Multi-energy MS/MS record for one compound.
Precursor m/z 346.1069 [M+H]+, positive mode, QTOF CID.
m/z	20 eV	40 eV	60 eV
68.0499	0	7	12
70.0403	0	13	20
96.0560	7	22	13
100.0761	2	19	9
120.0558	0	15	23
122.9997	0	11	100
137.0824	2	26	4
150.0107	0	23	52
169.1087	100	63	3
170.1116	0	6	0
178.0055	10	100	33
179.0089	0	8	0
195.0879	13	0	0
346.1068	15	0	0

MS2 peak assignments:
195.0879 C8H11N4O2+; 178.0055 C9H5ClNO+; 169.1087 C7H13N4O+; 150.0107 C8H5ClN+; 137.0824 C6H9N4+; 120.0558 C6H6N3+; 100.0761 C5H10NO+; 96.0560 C4H6N3+
So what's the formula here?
C16H16ClN5O2
Any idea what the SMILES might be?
COC1CC(c2ncn[nH]2)N(C(=O)c2cc3ccc(Cl)cc3[nH]2)C1
